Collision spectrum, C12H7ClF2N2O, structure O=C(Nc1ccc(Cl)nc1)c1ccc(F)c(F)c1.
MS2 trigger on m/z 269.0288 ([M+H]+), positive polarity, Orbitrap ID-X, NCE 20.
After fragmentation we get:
> 30 %: 269.0289
5–30 %: 130.0050
≤ 5 %: 233.0519
